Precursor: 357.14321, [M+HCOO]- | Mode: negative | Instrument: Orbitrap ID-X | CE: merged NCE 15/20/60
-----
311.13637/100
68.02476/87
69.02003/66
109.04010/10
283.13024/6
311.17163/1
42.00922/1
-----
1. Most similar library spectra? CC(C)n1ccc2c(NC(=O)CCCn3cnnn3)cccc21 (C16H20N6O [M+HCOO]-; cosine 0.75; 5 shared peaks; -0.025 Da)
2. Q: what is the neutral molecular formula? C14H16N8O
3. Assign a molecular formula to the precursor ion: C15H17N8O3-
4. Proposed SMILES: n1(CCCC(=O)Nc2ccc(Cn3cncn3)cc2)cnnn1
